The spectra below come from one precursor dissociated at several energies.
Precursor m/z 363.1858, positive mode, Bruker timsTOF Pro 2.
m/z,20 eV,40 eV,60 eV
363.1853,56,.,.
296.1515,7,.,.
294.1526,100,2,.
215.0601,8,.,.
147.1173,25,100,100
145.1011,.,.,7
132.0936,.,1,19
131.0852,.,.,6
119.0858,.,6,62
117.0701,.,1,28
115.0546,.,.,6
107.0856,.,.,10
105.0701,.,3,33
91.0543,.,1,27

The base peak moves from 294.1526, C16H24NO2S+, at the lowest energy to 147.1173, C11H15+, at the highest.
How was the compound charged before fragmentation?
[M+H]+
Major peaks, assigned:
294.1526 C16H24NO2S+, 147.1173 C11H15+, 132.0936 C10H12+
Which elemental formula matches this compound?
C18H26N4O2S
Any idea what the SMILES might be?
Cc1c(C)c(C)c(S(=O)(=O)N2CCCC(n3cncn3)C2)c(C)c1C
Record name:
1-(2,3,4,5,6-pentamethylbenzenesulfonyl)-3-(1H-1,2,4-triazol-1-yl)piperidine
